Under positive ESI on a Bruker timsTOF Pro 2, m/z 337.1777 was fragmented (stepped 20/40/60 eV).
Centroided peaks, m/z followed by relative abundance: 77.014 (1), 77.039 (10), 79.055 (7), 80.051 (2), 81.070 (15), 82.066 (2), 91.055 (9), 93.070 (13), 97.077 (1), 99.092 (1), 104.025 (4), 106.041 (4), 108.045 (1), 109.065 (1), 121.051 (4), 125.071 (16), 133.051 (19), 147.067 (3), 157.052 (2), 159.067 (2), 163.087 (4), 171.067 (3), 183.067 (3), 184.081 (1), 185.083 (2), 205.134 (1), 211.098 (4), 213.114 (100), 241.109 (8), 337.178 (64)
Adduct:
[M+H]+
Determine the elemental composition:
C18H20N6O
Structure, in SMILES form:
N#Cc1cnc(N2CC3CCCC3(c3nc(CC4CC4)no3)C2)cn1
